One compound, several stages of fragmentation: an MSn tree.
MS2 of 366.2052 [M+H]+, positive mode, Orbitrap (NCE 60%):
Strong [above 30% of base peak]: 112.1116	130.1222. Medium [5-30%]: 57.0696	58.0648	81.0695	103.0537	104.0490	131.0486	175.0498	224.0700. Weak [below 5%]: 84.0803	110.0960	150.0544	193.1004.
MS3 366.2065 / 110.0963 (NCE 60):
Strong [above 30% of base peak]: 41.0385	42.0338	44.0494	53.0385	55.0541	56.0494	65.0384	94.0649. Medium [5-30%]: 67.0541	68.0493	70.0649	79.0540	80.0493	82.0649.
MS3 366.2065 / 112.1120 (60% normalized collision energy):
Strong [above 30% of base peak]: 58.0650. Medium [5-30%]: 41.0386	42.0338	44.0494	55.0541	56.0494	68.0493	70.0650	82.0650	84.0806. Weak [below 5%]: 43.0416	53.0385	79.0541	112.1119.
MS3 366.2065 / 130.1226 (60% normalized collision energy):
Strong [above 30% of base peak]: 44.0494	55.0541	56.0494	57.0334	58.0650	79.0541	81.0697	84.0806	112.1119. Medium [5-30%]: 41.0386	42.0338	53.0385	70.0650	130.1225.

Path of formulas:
C23H28NO3+, minus C16H16O3 gives C7H12N+
C23H28NO3+, minus C16H14O3 gives C7H14N+
C23H28NO3+, minus C16H12O2 gives C7H16NO+
Formula	C23H27NO3
Smiles	c12ccccc1C(O)(C(=O)OCC1CCCCN1C)c1ccccc1CC2
